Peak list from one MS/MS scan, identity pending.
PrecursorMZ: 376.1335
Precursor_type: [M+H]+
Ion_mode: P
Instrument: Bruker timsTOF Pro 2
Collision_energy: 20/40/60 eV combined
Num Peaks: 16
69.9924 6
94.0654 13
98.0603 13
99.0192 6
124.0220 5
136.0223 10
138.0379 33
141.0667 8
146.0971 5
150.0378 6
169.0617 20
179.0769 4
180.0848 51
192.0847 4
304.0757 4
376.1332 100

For [M+H]+ the neutral molecule weighs 376.1335 - 1.0073 = 375.1262.
The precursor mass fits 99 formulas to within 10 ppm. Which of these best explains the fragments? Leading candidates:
C15H22FN3O5S -0.5 ppm, 98%
C11H21N9O2S2 +0.7 ppm, 98%
C18H21N3O4S +2.5 ppm, 100%
C16H23F2N3OS2 +3.1 ppm, 89%
Fragment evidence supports C18H21N3O4S and C11H21N9O2S2 equally; accepted formula C18H21N3O4S at +2.5 ppm with RDBE 10.
Subformula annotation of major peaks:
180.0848 C10H14NS+, loss of C8H8N2O4
169.0617 C7H9N2O3+, loss of C11H13NOS
138.0379 C7H8NS+, loss of C11H14N2O4
98.0603 C5H8NO+, loss of C13H14N2O3S
94.0654 C6H8N+, loss of C12H14N2O4S
Cleaved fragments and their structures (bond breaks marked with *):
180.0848 *N1CCC(C)Sc2ccccc21
169.0617 *CN1C(=O)C(=O)N(C(C)C)C1=O
All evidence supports C18H21N3O4S with the connectivity CC1CCN(C(=O)CN2C(=O)C(=O)N(C(C)C)C2=O)c2ccccc2S1.
